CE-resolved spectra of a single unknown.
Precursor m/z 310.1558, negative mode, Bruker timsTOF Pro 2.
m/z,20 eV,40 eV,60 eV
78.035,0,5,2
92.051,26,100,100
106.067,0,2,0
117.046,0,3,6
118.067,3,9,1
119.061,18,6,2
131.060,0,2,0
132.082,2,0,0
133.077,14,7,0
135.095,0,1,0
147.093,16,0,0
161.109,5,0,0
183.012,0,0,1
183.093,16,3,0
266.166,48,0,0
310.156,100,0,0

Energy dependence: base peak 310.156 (C18H20N3O2-) at low CE -> 92.051 (C6H6N-) at high CE.
{"adduct": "[M-H]-", "fragments": "266.166 C17H20N3-, 183.093 C12H11N2-, 147.093 C9H11N2-, 133.077 C8H9N2-, 119.061 C7H7N2-, 92.051 C6H6N-", "formula": "C18H21N3O2", "smiles": "CC1CN(Cc2ncccc2C(=O)O)CCN1c1ccccc1", "name": "2-[(3-methyl-4-phenylpiperazin-1-yl)methyl]pyridine-3-carboxylic acid"}
